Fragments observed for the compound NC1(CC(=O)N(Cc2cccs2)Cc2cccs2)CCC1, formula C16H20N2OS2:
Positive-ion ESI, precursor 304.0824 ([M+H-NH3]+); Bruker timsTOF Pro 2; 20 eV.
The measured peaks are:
big peaks (above 30% of base peak): 97.0108. mid-size peaks (5-30%): 124.0756 126.0360 180.0444 180.0491 262.0710 304.0822. small peaks (below 5%): 110.9923 190.0848 193.0109 193.0146 194.0187.
CCS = 165.9
